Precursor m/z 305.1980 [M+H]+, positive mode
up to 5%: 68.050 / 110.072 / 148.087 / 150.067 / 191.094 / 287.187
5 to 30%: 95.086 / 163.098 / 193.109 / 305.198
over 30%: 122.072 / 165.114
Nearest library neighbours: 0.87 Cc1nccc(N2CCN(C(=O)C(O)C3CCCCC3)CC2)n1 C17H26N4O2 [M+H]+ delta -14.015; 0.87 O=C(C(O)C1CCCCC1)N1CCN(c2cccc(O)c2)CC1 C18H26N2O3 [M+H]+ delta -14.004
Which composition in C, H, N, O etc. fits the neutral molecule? C16H24N4O2
Number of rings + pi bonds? 7
Molecular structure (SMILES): C1CCCCC1C(O)C(=O)N1CCn2c(nnc2C2CC2)C1
Which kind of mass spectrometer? Bruker timsTOF Pro 2
Collision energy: 40 eV
Collision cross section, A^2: 177.8
